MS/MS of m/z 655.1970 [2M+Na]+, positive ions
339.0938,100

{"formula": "C14H15F3N2O3", "rdbe": "7", "instrument": "Bruker timsTOF Pro 2", "collision_energy": "20 eV", "ccs": "241.5"}
